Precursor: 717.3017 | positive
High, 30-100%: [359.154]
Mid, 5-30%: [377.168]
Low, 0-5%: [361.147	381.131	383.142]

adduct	[2M+H]+
neutral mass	358.1463
formula	C18H22N4O2S
instrument	Bruker timsTOF Pro 2
collision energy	20 eV
ccs	263.0
